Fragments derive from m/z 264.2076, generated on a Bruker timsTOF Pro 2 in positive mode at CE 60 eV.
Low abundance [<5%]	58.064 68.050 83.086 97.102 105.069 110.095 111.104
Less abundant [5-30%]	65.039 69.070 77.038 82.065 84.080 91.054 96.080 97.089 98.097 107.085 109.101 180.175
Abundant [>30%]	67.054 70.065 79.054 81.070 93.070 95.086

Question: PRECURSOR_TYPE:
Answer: [M+H]+
Question: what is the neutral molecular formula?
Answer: C15H25N3O
Question: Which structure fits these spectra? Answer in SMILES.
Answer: Cc1nnc(CN2CCCC3(CCCCCC3)C2)o1
Question: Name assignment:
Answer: 2-[(5-methyl-1,3,4-oxadiazol-2-yl)methyl]-2-azaspiro[5.6]dodecane
